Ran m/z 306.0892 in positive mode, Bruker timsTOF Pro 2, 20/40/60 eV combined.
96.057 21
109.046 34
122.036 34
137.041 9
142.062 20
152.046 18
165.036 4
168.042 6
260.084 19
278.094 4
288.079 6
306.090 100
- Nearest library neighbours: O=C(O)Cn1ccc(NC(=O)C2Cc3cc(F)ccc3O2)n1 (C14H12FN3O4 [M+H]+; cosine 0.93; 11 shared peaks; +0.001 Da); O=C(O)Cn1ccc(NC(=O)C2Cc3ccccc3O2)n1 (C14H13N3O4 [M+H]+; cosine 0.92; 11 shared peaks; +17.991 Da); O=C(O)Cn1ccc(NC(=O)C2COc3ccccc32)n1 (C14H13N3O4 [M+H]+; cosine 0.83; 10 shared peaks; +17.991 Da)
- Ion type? [M+H]+
- Determine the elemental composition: C14H12FN3O4
- Equivalents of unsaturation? 10
- Inferred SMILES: O=C(O)Cn1ccc(NC(=O)C2Cc3cccc(F)c3O2)n1
